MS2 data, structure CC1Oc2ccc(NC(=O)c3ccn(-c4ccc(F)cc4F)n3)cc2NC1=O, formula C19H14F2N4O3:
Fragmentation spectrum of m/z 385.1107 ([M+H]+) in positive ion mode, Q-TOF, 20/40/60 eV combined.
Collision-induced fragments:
ABUNDANT (above 30% of base peak): 207.0372 [C10H5F2N2O+]
LESS ABUNDANT (5-30%): 385.1116 [C19H15F2N4O3+]	159.0356 [C9H4FN2+]	152.0312
LOW ABUNDANCE (below 5%): 179.0419 [C9H5F2N2+]	178.0342 [C9H4F2N2+]	132.0248
